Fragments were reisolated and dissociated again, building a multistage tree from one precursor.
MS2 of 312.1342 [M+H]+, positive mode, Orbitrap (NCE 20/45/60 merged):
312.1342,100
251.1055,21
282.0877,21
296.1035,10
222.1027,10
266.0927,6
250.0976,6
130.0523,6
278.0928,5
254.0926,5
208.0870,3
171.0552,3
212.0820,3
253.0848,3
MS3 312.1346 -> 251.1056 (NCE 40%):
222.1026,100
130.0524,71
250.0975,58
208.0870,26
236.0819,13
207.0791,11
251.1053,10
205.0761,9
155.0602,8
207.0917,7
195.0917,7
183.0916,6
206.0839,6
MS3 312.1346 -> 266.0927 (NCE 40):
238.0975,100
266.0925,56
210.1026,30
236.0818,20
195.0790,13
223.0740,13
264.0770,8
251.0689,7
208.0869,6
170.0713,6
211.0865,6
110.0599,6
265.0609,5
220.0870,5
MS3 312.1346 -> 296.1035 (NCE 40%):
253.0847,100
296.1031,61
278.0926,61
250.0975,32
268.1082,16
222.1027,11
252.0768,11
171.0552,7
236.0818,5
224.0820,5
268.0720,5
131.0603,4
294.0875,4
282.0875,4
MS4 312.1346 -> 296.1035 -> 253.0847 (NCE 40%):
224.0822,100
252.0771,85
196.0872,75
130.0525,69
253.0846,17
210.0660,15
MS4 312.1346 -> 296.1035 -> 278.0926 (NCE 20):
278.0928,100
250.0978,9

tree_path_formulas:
C17H18N3O3+ -(C2H6O)-> C15H12N3O2+
C17H18N3O3+ -(CH4)-> C16H14N3O3+ -(H2O)-> C16H12N3O2+
FORMULA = C17H17N3O3
SMILES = n1cnc(Nc2cc(OC)c(OC)c(OC)c2)c2ccccc12
